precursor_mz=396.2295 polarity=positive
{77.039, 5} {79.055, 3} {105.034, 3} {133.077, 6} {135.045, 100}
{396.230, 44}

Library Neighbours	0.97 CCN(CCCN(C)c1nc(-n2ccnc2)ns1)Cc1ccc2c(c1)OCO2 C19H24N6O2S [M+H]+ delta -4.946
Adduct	[M+H]+
Neutral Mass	395.2209
Formula	C23H29N3O3
Fragments	135.045 C8H7O2+; 133.077 C8H9N2+; 77.039 C6H5+
Smiles	CCN(Cc1ccc2c(c1)OCO2)C(=O)C1C2CCC1(c1ccnn1C(C)C)C2
Name	N-[(1,3-dioxaindan-5-yl)methyl]-N-ethyl-1-[1-(propan-2-yl)-1H-pyrazol-5-yl]bicyclo[2.1.1]hexane-5-carboxamide
Instrument	Bruker timsTOF Pro 2
Collision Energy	20/40/60 eV combined
Ccs	197.0
